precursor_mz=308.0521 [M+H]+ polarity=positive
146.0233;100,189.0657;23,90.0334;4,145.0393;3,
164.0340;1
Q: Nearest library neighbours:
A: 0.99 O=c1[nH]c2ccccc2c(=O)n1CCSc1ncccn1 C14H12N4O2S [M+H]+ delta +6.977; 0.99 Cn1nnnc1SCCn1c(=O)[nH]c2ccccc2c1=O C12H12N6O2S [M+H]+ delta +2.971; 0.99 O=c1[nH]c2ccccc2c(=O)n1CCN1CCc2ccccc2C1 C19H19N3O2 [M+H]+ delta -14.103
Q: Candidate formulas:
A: C13H13N3O2S2 (-0.3 ppm), C21H9NS (-2.4 ppm), C10H11F2N3O4S (+3.2 ppm), C21H6FNO (+4.8 ppm); 35 CHNOPSFCl formulas within 5 ppm
Q: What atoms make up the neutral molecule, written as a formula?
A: C13H13N3O2S2
Q: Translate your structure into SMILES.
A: O=c1[nH]c2ccccc2c(=O)n1CCSC1=NCCS1
Q: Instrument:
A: Orbitrap ID-X
Q: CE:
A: NCE 60
